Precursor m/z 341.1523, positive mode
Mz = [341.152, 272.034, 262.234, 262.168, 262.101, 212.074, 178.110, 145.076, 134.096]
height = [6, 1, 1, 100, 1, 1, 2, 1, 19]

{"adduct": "[M+H]+", "candidate_formulas": "C11H22ClF5N4 (-0.9 ppm), C10H25N6O3PS (+1.1 ppm), C16H24N2O4S (-1.9 ppm), C17H25O5P (+3.1 ppm), C9H24N8O2S2 (-3.9 ppm); 30 CHNOPSFCl formulas within 5 ppm", "formula": "C16H24N2O4S", "smiles": "Cc1ccc(N(CC(=O)NCC2CCCO2)S(C)(=O)=O)cc1C", "instrument": "Orbitrap ID-X", "collision_energy": "20% (normalized)"}
